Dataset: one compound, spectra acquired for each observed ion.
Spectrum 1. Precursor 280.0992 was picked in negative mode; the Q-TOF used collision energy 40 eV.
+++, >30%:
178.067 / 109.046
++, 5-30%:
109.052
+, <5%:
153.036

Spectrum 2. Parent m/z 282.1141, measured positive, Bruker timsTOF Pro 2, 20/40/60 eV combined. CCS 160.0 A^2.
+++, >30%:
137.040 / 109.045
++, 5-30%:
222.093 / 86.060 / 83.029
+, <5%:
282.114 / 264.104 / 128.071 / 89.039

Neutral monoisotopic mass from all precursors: 281.1065 from 280.0992 as [M-H]-; 281.1068 from 282.1141 as [M+H]+.
1. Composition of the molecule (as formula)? C14H16FNO4
2. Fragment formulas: from the [M-H]- precursor, 109.046 C7H6F-
3. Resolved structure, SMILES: Cc1cc(C(=O)N2CCOCC2CC(=O)O)ccc1F
